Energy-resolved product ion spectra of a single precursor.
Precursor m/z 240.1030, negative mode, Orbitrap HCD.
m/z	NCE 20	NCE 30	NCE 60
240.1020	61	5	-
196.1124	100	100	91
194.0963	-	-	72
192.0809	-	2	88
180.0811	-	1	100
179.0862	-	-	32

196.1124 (C14H14N-) rules the low-energy spectrum, and 180.0811 (C13H10N-) rules the high-energy one.
Q: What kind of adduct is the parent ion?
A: [M-H]-
Q: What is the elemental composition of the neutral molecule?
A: C15H15NO2
Q: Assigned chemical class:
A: Benzenoids > Benzene and substituted derivatives > Benzoic acids and derivatives
Q: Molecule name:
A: mefenamic acid
Q: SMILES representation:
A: Cc1cccc(Nc2ccccc2C(=O)O)c1C
